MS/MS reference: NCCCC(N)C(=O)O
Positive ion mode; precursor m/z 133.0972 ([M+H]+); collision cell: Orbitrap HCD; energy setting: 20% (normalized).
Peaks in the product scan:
70.0649/100 "C4H8N+", 115.0865/5 "C5H11N2O+", 116.0704/33 "C5H10NO2+"
